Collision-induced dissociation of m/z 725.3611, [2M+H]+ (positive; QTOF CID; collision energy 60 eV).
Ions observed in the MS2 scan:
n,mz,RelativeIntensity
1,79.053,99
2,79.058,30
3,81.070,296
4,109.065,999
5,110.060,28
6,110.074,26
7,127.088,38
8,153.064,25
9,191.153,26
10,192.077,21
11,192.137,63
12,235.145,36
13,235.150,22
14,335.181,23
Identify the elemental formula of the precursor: C36H53N8O4S2+. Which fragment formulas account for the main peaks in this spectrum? 109.065 C7H9O+, 81.070 C6H9+, 79.053 C6H7+. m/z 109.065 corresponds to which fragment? C7H9O+. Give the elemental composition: C18H26N4O2S. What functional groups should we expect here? amide, piperidine. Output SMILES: CC(C)c1nnsc1C(=O)NC1CCN(C(=O)C23CCCC2C3)CC1.
